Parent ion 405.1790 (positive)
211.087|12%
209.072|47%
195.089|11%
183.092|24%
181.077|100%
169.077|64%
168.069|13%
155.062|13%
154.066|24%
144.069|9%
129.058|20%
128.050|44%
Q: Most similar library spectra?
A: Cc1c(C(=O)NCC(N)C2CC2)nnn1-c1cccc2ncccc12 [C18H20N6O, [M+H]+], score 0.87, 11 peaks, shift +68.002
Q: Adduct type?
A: [M+H]+
Q: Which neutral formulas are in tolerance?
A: C20H20N8O2 (+2.0 ppm), C12H30ClFN8S2 (+2.4 ppm), C12H24F4N8OS (-3.1 ppm), C27H23F3 (-8.6 ppm); 129 CHNOPSFCl formulas within 10 ppm
Q: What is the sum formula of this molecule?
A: C20H20N8O2
Q: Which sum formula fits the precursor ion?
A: C20H21N8O2+
Q: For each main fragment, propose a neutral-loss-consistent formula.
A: 195.089 C8H11N4O2+, 129.058 C9H7N+, 128.050 C9H6N+
Q: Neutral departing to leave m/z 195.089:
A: C12H10N4
Q: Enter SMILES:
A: Cc1c(C(=O)N2CCCC(c3nc(=O)[nH][nH]3)C2)nnn1-c1cccc2cccnc12
Q: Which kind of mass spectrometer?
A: Bruker timsTOF Pro 2
Q: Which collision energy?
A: 60 eV
Q: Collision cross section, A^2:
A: 186.6
